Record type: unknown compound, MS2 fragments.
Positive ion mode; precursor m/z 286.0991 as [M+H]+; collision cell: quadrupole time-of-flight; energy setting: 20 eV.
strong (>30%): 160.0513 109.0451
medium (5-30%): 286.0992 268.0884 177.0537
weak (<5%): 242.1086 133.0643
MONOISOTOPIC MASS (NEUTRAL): 285.0914
Composition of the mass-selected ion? C15H13FN3O2+
MS2 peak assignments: 268.0884 C15H11FN3O+, 177.0537 C8H7N3O2+, 109.0451 C7H6F+
Interpret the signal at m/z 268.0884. C15H11FN3O+
Neutral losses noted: H2O (water) to 268.0884
Diagnostic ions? 109.0451 = fluorobenzyl
Formula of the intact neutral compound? C15H12FN3O2
Note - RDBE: 11
What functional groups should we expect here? carboxylic acid, aniline nitrogen, benzene ring, pyrazole, aryl fluoride
Assigned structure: O=C(O)c1n[nH]c2ccc(NCc3cccc(F)c3)cc12
